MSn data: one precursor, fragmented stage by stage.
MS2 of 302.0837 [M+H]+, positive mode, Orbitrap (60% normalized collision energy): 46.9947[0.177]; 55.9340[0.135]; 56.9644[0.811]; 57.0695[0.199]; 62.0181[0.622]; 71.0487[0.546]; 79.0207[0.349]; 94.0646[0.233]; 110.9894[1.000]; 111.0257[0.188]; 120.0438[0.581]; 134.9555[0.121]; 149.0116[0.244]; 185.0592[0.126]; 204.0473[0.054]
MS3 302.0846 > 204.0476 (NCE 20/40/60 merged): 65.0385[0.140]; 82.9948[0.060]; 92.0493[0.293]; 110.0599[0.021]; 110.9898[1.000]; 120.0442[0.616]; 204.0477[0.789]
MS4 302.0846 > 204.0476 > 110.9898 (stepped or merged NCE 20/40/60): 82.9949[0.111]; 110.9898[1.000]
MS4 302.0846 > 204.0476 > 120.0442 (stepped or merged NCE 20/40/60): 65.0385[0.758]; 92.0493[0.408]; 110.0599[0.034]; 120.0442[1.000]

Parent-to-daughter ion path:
C16H16NO3S+ -(C5H6O2)-> C11H10NOS+ -(C6H7N)-> C5H3OS+
C16H16NO3S+ -(C5H6O2)-> C11H10NOS+ -(C4H4S)-> C7H6NO+
{"formula": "C16H15NO3S", "smiles": "O=C(c1ccc(NC(=O)C2CCCO2)cc1)c1cccs1", "name": "N-[4-(2-thienylcarbonyl)phenyl]tetrahydro-2-furancarboxamide"}
